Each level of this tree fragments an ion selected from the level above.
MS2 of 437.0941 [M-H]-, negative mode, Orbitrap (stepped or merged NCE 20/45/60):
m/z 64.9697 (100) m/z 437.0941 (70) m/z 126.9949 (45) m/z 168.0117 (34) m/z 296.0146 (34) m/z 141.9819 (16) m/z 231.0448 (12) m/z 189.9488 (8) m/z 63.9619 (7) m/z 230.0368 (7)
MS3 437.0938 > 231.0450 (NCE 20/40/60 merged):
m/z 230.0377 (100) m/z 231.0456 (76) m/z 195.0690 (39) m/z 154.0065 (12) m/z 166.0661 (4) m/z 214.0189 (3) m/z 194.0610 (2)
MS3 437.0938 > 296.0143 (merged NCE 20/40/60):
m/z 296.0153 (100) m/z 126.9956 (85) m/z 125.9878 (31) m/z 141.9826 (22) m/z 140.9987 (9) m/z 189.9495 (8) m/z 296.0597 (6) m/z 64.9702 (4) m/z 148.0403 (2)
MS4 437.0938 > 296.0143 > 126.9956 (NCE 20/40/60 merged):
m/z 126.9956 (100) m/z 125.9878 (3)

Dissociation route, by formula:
C20H22ClN2O5S- -(C7H11NO2)-> C13H11ClNO3S- -(C7H7NO2S)-> C6H4ClO-
Molecular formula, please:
C20H23ClN2O5S
Inferred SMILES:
C1CCOC1CNC(=O)COc1ccc(S(=O)(=O)NCc2ccccc2)cc1Cl
